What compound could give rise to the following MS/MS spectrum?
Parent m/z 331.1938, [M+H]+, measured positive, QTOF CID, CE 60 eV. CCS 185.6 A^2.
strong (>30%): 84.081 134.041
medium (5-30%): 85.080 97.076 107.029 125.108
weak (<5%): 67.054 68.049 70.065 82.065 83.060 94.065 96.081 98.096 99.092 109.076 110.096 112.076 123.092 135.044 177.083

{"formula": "C18H23FN4O", "smiles": "N#Cc1ccc(CN2CCN(C3CCCCNC3=O)CC2)cc1F", "name": "2-fluoro-4-{[4-(2-oxoazepan-3-yl)piperazin-1-yl]methyl}benzonitrile"}
